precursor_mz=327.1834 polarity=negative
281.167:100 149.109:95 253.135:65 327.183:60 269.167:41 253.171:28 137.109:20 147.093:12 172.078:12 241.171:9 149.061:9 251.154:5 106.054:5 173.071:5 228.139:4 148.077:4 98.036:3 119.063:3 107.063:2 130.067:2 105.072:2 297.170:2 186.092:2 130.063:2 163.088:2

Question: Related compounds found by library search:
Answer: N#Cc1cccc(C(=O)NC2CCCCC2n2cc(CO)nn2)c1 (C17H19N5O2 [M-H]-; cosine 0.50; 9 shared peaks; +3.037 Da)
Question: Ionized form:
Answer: [M-H]-
Question: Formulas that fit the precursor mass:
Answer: C18H24N4O2 (+2.3 ppm), C16H29N2O3P (-2.8 ppm), C18H32OS2 (+3.7 ppm), C13H25ClN8 (+4.9 ppm), C23H24N2 (-10.0 ppm); 30 CHNOPSFCl formulas within 10 ppm
Question: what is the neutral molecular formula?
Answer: C18H24N4O2
Question: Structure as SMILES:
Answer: Cc1ccc(C(=O)NC2CCCCC2n2cc(CO)nn2)c(C)c1
Question: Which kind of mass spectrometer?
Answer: Bruker timsTOF Pro 2
Question: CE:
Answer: 20/40/60 eV combined
Question: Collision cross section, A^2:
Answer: 184.0
